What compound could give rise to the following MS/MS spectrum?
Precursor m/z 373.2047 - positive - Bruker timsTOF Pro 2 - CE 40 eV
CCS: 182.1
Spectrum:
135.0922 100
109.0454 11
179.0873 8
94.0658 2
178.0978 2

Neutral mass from [M+H]+: 373.2047 - 1.0073 = 372.1974 Da.
Accurate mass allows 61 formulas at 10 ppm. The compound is C20H25FN4O2 (+3.4 ppm, 10 rings plus double bonds).
Reading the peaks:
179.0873 C11H12FO+, loss of C9H14N4O
135.0922 C8H11N2+, loss of C12H15FN2O2
109.0454 C7H6F+, loss of C13H20N4O2; fluorobenzyl
Product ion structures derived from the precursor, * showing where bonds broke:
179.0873 *C(c1ccc(F)cc1)C1CCCO1
135.0922 *C1CCCc2c1cnn2C
109.0454 *C(*)c1ccc(F)cc1
The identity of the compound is C1CCC(NC(=O)NC(c2ccc(F)cc2)C2CCCO2)c2cnn(C)c21, formula C20H25FN4O2.
A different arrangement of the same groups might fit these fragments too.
